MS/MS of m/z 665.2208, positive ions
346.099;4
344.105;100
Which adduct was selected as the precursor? [2M+Na]+. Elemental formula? C15H19N3O3S. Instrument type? Bruker timsTOF Pro 2. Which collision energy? 40 eV. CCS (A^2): 252.5.
